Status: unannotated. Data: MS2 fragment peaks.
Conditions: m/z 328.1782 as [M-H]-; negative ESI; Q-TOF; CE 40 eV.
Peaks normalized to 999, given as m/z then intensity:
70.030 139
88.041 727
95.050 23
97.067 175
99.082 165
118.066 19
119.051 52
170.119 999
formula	C17H23N5O2
smiles	C1CCCC(OC(C)C(=O)NCc2ccc(-c3nnn[nH]3)cc2)C1
